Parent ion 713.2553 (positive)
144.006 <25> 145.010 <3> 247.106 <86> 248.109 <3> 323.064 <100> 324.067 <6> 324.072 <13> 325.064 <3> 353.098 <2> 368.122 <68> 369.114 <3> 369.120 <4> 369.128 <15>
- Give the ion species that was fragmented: [2M+Na]+
- Determine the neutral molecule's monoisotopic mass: 345.1325
- Which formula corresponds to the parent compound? C17H19N3O5
- Top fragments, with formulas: 368.122 C17H19N3NaO5+, 323.064 C15H12N2NaO5+, 247.106 C11H16N2NaO3+
- Tentative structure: COc1cc(NC(=O)c2cccnc2O)c(C(=O)N(C)C)cc1OC
- MS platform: Bruker timsTOF Pro 2
- Which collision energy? 60 eV
- Collision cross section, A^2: 252.0
